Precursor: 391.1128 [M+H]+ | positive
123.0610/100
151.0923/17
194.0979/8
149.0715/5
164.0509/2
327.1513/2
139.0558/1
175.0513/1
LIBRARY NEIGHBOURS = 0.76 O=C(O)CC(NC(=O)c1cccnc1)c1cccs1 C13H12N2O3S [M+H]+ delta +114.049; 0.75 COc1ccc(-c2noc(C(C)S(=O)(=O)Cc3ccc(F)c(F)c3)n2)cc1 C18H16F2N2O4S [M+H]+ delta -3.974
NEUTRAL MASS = 390.1050
FORMULA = C19H19FN2O4S
SMILES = c1(OC)ccc(-c2noc(C(C)S(=O)(=O)Cc3ccc(F)cc3C)n2)cc1
INSTRUMENT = Bruker timsTOF Pro 2
COLLISION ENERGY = 20 eV
CCS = 181.2
